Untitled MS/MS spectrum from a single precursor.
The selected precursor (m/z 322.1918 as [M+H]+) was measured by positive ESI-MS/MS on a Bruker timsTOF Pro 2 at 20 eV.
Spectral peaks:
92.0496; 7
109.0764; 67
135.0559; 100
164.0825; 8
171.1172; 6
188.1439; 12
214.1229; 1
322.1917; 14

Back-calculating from [M+H]+, 322.1918 - 1.0073 yields a neutral mass of 321.1845 Da.
Mass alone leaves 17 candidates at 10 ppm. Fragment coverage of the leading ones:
C20H23N3O +1.3 ppm, 100%
C17H24FN3O2 -2.3 ppm, 100%
C17H27N3OS -9.2 ppm, 100%
Rather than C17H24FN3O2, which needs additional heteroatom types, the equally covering C20H23N3O is selected (+1.3 ppm, RDBE 11).
How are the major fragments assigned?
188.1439 C13H18N+, loss of C7H6N2O
171.1172 C13H15+, loss of C7H9N3O
164.0825 C8H10N3O+, loss of C12H14
135.0559 C7H7N2O+, loss of C13H17N
109.0764 C6H9N2+, loss of C14H15NO
92.0496 C6H6N+, loss of C14H18N2O
Fragmentation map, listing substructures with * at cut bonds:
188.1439 *N1CC2CCCCC21c1ccccc1
171.1172 *CC1CCCCC1(*)c1ccccc1
164.0825 *CN(*)C(=O)NCc1ccccn1
135.0559 *C(=O)NCc1ccccn1
Hence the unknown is O=C(NCc1ccccn1)N1CC2CCCCC21c1ccccc1, corresponding to C20H23N3O.
